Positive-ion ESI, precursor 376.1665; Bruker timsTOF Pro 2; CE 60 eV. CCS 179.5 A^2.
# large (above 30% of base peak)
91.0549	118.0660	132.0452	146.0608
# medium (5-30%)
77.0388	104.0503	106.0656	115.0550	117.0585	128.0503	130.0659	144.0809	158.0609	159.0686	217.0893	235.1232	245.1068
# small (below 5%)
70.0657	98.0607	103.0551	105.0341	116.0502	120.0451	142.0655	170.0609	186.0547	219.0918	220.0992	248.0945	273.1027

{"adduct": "[M+H]+", "formula": "C22H21N3O3", "smiles": "c1ccc(CN2CCCC2=O)cc1NC(=O)Cn1ccc(=O)c2ccccc21"}
